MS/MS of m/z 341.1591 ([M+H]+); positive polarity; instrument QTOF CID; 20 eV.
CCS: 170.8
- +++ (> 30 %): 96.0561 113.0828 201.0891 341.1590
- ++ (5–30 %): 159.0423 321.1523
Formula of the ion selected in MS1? C16H20F3N4O+. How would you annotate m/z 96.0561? C4H6N3+. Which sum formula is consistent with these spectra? C16H19F3N4O. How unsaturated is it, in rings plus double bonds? 8. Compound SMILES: C(C)C(Cc1ccc(C(F)(F)F)cc1)C(=O)NC(C)c1nc[nH]n1.
